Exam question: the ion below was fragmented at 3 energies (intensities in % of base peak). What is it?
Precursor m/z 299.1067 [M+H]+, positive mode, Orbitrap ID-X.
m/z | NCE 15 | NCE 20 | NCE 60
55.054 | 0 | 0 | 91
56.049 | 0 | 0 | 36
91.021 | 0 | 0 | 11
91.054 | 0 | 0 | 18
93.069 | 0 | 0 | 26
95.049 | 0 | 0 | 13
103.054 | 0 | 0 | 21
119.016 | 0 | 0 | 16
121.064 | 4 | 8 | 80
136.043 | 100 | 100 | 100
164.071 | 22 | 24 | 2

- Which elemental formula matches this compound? C13H18N2O4S
- Proposed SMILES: O=C(NCCc1ccc(O)cc1)NC1CCS(=O)(=O)C1
